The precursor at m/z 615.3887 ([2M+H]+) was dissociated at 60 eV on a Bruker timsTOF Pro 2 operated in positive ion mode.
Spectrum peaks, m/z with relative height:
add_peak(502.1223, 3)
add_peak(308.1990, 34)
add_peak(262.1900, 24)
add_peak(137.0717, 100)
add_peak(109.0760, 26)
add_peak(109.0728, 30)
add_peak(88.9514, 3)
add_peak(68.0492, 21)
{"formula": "C16H25N3O3", "smiles": "Cc1n[nH]c(C)c1CC(=O)NC(CC1CCCCC1)C(=O)O"}
